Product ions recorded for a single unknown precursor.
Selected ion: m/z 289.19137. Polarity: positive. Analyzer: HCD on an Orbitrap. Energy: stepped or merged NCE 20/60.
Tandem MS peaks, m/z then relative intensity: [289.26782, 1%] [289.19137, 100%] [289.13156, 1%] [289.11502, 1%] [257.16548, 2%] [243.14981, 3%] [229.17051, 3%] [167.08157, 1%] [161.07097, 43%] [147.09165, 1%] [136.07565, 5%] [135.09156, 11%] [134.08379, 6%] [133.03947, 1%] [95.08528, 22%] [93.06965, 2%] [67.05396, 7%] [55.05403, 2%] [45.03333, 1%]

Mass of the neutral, [M+H]+ basis: 289.19137 - 1.0073 = 288.1841 Da
Within 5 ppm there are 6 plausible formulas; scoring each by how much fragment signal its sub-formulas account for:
C17H24N2O2 +1.1 ppm, 100%
C10H24N8S -1.3 ppm, 46%
C14H25FN2O3 -2.9 ppm, 37%
C12H25ClN6 +4.1 ppm, 72%
The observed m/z 229.17051 matches C15H21N2+, which is contained in C17H24N2O2 and absent from C12H25ClN6.
Scoring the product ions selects C17H24N2O2 (mass error +1.1 ppm, RDBE 7).
Which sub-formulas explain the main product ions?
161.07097 C9H9N2O+, loss of C8H16O
135.09156 C8H11N2+, loss of C9H14O2
134.08379 C8H10N2+, loss of C9H15O2
95.08528 C7H11+, loss of C10H14N2O2
67.05396 C5H7+, loss of C12H18N2O2
Annotation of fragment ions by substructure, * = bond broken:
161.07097 *C(=O)Nc1cnc2c(c1)CCC2
135.09156 *Nc1cnc2c(c1)CCC2
134.08379 *Nc1cnc2c(c1)CCC2
95.08528 *CC1(*)CCCCC1
Answer: N-{5H,6H,7H-cyclopenta[b]pyridin-3-yl}-1-(methoxymethyl)cyclohexane-1-carboxamide; C17H24N2O2; COCC1(C(=O)Nc2cnc3c(c2)CCC3)CCCCC1
